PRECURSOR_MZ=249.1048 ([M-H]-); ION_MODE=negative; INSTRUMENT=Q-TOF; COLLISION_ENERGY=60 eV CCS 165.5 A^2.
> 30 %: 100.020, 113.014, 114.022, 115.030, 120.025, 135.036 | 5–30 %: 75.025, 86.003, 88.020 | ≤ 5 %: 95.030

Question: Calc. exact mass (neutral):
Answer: 250.1118
Question: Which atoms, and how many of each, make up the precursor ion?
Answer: C13H14FN2O2-
Question: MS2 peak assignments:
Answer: 135.036 C7H4FN2-, 120.025 C7H3FN-, 115.030 C7H3N2-, 114.022 C7H2N2-, 100.020 C7H2N-
Question: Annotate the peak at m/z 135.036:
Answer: C7H4FN2-
Question: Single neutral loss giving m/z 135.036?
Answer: C6H10O2
Question: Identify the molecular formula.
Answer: C13H15FN2O2
Question: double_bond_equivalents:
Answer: 7
Question: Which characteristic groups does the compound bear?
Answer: alcohol, aniline nitrogen, nitrile, benzene ring, aryl fluoride
Question: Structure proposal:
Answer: C1CC(O)(CNc2cccc(F)c2C#N)CCO1
